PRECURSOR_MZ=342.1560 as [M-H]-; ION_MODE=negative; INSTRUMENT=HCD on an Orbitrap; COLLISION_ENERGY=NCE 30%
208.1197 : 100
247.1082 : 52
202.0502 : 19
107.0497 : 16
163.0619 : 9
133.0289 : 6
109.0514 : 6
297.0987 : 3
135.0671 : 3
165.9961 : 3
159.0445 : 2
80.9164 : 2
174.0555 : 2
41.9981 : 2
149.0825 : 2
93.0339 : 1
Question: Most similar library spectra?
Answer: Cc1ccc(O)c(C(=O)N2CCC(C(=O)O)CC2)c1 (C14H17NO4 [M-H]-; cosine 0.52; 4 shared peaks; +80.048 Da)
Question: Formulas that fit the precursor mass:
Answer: C17H24ClF2N3 (+1.7 ppm), C15H23F2N5S (-2.8 ppm), C17H21N5O3 (-3.4 ppm); 21 CHNOPSFCl formulas within 5 ppm
Question: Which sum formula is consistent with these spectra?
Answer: C17H21N5O3
Question: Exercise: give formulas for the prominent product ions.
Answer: 247.1082 C13H15N2O3-; 208.1197 C9H14N5O-; 202.0502 C11H8NO3-; 163.0619 C7H7N4O-; 107.0497 C7H7O-
Question: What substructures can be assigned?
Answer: amide, phenol, benzene ring
Question: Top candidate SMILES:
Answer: Cc1nnc2n1CC(C(=O)N(C)C)N(C(=O)Cc1cccc(O)c1)C2
